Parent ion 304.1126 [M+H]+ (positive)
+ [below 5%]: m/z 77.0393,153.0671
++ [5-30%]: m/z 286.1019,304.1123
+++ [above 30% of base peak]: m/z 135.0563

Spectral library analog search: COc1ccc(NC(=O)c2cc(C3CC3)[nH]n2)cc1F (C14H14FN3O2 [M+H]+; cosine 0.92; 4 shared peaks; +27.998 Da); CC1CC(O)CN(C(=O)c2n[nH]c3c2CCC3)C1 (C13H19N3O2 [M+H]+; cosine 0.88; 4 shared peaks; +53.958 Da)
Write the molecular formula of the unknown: C15H17N3O2S
Proposed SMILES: COc1cc(SC)ccc1NC(=O)c1cc(C2CC2)[nH]n1
Instrument: Bruker timsTOF Pro 2
Energy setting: 20 eV
Collision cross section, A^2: 173.8
